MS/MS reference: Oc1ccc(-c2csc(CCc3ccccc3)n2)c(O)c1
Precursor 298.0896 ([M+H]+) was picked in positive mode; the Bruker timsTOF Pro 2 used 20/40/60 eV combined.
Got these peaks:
91.0549; 0.02
121.0115; 0.02
123.0446; 0.05
134.0368; 0.10
136.0222; 0.03
137.0300; 0.06
139.0215; 0.06
167.0172; 0.09
174.0557; 0.04
207.0356; 0.62
298.0903; 1.00
Ion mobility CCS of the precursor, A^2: 163.7
